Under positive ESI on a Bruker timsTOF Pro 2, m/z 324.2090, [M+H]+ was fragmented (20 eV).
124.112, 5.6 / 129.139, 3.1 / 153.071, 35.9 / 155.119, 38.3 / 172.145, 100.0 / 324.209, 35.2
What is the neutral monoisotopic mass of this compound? 323.2009. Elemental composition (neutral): C17H26FN3O2. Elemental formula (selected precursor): C17H27FN3O2+. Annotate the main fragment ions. 172.145 C8H18N3O+, 155.119 C8H15N2O+, 153.071 C9H10FO+. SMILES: COc1cc(C(C)NC(=O)N2CCC(CN(C)C)C2)ccc1F. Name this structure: 3-[(dimethylamino)methyl]-N-[1-(4-fluoro-3-methoxyphenyl)ethyl]pyrrolidine-1-carboxamide.
